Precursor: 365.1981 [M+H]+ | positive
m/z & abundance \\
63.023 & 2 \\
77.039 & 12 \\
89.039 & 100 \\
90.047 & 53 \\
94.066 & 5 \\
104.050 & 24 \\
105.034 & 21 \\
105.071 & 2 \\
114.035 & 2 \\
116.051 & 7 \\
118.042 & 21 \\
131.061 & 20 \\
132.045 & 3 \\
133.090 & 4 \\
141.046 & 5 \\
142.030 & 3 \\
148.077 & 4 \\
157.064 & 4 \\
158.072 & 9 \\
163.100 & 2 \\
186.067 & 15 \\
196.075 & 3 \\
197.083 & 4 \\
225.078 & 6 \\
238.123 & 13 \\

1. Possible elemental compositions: C18H25FN4O3 (-0.7 ppm), C21H24N4O2 (+2.5 ppm), C13H29ClN8S (-4.4 ppm), C18H25F5N2 (-8.1 ppm), C26H24N2 (-8.6 ppm); 49 CHNOPSFCl formulas within 10 ppm
2. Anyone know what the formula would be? C21H24N4O2
3. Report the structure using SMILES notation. COc1ccc(C(C)(C)C)cc1NC(=O)c1ccc(Cn2cncn2)cc1
4. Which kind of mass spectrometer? Bruker timsTOF Pro 2
5. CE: 60 eV
6. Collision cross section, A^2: 202.0
